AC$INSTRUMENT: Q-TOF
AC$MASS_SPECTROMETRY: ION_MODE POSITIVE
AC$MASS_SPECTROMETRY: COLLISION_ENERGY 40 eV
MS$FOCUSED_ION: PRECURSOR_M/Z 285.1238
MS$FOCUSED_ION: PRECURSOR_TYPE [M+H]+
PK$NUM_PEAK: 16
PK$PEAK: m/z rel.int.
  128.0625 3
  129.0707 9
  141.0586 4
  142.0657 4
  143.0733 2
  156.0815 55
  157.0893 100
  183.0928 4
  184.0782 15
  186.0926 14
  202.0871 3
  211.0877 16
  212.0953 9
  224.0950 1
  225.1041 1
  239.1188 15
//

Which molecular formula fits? C16H16N2O3. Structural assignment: C1CC1(NC(=O)c1cc2cc(C)ccc2nc1C)C(=O)O.
